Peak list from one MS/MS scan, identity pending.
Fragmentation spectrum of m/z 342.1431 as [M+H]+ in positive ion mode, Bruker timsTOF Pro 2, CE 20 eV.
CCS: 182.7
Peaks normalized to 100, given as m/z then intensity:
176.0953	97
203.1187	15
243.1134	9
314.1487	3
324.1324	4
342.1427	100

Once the [M+H]+ adduct is accounted for, M = 342.1431 - 1.0073 = 341.1358 Da.
Of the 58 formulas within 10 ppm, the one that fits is C16H18F3N3O2 (+2.1 ppm, RDBE 8).
Assigned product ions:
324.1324 C16H17F3N3O+, loss of water (H2O)
314.1487 C15H19F3N3O+, loss of carbon monoxide (CO)
243.1134 C14H15N2O2+, loss of C2H4F3N
Q: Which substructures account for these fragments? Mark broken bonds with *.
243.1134 *CCC(Nc1ccc2c(c1)CCCC(=O)N2)C(*)=O
On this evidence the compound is 7-{[2-oxo-1-(2,2,2-trifluoroethyl)pyrrolidin-3-yl]amino}-2,3,4,5-tetrahydro-1H-1-benzazepin-2-one (C16H18F3N3O2), SMILES O=C1CCCc2cc(NC3CCN(CC(F)(F)F)C3=O)ccc2N1.
